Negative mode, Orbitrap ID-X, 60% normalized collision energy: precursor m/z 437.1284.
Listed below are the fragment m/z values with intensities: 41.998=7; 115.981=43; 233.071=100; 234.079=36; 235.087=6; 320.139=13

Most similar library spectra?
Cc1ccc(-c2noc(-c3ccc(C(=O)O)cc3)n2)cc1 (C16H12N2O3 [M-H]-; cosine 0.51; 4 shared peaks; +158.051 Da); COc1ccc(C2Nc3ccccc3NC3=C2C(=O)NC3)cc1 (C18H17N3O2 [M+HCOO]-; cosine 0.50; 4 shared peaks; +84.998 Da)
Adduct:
[M-H]-
Possible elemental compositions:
C21H24ClFN2O5 (-0.2 ppm), C22H22N4O4S (-1.1 ppm), C19H23FN4O5S (-3.7 ppm); 132 CHNOPSFCl formulas within 5 ppm
What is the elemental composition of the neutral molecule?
C22H22N4O4S
For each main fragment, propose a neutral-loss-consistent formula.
320.139 C19H18N3O2-; 115.981 C3H2NO2S-; 41.998 CNO-
Assigned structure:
O=C1Nc2ccc(CN3C(=O)CSC3=O)cc2C1=Cc1cc(CN2CCOCC2)c[nH]1
